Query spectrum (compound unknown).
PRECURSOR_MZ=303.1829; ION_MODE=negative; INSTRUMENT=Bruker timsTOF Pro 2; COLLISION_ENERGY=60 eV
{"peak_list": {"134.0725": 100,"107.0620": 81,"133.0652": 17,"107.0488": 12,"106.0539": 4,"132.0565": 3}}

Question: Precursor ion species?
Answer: [M-H]-
Question: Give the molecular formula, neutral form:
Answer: C16H24N4O2
Question: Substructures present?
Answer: urea, pyrimidine
Question: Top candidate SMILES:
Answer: c1nc(C2CC2)ncc1NC(=O)NC1CC(C)(C)OC1(C)C
